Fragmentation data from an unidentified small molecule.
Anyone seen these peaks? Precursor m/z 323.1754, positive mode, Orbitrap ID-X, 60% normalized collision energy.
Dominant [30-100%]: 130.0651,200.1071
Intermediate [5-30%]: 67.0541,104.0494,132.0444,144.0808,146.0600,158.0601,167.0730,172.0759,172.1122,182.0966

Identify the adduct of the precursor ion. [M+H]+. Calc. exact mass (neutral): 322.1681. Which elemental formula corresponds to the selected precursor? C20H23N2O2+. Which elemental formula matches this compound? C20H22N2O2. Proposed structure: COc1ccccc1NC(=O)c1ccccc1N=C1CCCCC1.
